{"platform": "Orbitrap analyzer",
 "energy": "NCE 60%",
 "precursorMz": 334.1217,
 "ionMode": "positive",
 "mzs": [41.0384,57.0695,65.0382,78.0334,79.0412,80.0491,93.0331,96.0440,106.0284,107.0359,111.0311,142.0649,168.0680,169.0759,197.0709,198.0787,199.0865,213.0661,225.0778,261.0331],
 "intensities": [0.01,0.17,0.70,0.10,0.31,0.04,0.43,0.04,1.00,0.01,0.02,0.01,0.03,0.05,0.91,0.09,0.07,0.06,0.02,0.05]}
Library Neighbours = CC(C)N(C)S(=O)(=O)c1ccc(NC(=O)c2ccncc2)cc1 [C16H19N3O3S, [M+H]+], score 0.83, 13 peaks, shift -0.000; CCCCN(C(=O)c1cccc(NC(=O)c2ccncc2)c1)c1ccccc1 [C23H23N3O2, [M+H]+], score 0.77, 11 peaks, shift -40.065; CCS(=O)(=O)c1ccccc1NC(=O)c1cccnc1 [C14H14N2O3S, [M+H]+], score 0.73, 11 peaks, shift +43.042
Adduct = [M+H]+
Formula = C16H19N3O3S
Smiles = c1(S(=O)(=O)NC(C)(C)C)ccc(NC(=O)c2ccncc2)cc1
Name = N-[4-(tert-butylsulfamoyl)phenyl]pyridine-4-carboxamide
